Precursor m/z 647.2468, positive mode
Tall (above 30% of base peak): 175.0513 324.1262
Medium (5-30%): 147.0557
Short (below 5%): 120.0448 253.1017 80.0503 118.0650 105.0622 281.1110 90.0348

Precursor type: [2M+H]+. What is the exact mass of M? 323.1194. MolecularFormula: C14H15F2N5O2. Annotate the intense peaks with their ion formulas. 324.1262 C14H16F2N5O2+. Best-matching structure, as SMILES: COc1ccc(C(=O)N(CC(F)F)C2CC2)cc1-n1cnnn1. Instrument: Bruker timsTOF Pro 2. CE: 60 eV. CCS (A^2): 235.5.
